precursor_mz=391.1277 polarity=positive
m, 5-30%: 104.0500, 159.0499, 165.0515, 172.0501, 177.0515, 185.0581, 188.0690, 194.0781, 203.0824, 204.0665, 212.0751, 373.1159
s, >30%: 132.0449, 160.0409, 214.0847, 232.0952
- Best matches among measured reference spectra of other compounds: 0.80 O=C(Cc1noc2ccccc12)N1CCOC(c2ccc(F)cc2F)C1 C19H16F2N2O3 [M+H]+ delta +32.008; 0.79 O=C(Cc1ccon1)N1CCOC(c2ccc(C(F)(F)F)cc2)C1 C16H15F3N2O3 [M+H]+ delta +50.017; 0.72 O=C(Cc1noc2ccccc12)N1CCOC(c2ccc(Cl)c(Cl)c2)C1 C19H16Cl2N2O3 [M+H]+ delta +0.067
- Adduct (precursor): [M+H]+
- Formulas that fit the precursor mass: C20H17F3N2O3 (+3.3 ppm), C11H20F6N2O6 (-5.5 ppm), C15H16ClFN10 (-7.1 ppm), C14H23ClN6O3S (-9.4 ppm); 153 CHNOPSFCl formulas within 10 ppm
- Empirical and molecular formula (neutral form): C20H17F3N2O3
- Which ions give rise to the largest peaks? 373.1159 C20H16F3N2O2+, 232.0952 C11H13F3NO+, 214.0847 C11H11F3N+, 188.0690 C9H9F3N+, 185.0581 C10H8F3+, 177.0515 C11H7F2+, 165.0515 C10H7F2+, 132.0449 C8H6NO+
- Functional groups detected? amide; benzene ring; morpholine; trifluoromethyl
- What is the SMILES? O=C(Cc1noc2ccccc12)N1CCOC(c2cccc(C(F)(F)F)c2)C1
- Identify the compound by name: 2-(1,2-benzoxazol-3-yl)-1-{2-[3-(trifluoromethyl)phenyl]morpholin-4-yl}ethan-1-one
- Instrument: Bruker timsTOF Pro 2
- Energy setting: 40 eV
- Collision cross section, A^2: 189.8
